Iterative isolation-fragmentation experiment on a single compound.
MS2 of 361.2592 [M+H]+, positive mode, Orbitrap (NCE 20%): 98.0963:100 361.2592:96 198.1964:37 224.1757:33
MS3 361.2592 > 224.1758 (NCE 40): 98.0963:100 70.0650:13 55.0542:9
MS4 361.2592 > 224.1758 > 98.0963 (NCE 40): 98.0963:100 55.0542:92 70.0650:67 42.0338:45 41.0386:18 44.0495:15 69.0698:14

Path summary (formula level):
C20H33N4O2+ -(C8H11NO)-> C12H22N3O+ -(C6H10N2O)-> C6H12N+
Question: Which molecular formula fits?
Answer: C20H32N4O2
Question: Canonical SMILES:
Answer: COCc1cccc(NC(=O)NC2CCN(C3CCN(C)CC3)CC2)c1
